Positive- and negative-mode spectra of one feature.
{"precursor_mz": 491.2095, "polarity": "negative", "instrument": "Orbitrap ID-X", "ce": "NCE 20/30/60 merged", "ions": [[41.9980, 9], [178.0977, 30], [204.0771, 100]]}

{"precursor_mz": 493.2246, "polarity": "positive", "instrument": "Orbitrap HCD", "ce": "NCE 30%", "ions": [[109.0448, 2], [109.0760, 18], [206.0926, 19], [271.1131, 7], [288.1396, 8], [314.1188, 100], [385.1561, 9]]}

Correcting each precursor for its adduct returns 492.2168 from 491.2095 as [M-H]-, 492.2173 from 493.2246 as [M+H]+.
Chemical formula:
C27H29FN4O4
Peak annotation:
from the [M-H]- precursor, 204.0771 C10H10N3O2-, 178.0977 C9H12N3O-, 41.9980 CNO-
Structure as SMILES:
COc1cc2c(cc1OC)C(c1ccc(F)cc1)N(C(=O)NC(C)C(=O)NCc1ccccn1)CC2
